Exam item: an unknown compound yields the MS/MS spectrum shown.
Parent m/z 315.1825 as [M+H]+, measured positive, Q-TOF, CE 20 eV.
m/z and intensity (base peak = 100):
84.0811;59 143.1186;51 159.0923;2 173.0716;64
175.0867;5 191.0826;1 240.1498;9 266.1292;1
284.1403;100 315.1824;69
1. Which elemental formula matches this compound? C17H22N4O2
2. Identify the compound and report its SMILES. CNC(=O)C1CCCCN1C(=O)CCc1nc2ccccc2[nH]1
